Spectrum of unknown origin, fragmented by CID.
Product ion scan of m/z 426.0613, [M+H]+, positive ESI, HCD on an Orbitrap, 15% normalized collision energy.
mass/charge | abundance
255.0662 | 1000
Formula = C15H13F2N7O2S2
Smiles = Nc1nc(Nc2ccc(S(N)(=O)=O)cc2)nn1C(=S)Nc1c(F)cccc1F
Name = Cdk1/2 Inhibitor III
